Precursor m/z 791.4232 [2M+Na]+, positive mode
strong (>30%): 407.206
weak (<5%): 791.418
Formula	C21H28N4O3
Instrument	Bruker timsTOF Pro 2
Collision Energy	20/40/60 eV combined
Ccs	284.4
